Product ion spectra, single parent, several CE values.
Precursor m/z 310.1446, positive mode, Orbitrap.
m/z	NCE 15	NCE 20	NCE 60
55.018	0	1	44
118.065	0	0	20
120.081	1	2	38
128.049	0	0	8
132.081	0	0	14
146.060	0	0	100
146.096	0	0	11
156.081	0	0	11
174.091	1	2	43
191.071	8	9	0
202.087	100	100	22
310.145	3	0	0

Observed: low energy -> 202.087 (C12H12NO2+) base peak; high energy -> 146.060 (C9H8NO+) base peak.
adduct: [M+H]+
fragments: 202.087 C12H12NO2+; 174.091 C11H12NO+; 156.081 C11H10N+; 146.096 C10H12N+; 146.060 C9H8NO+; 132.081 C9H10N+; 120.081 C8H10N+; 118.065 C8H8N+
formula: C19H19NO3
smiles: O=C(CCC(=O)Oc1ccc(C)cc1)N1CCc2ccccc21
name: 4-methylphenyl 4-(2,3-dihydro-1H-indol-1-yl)-4-oxobutanoate
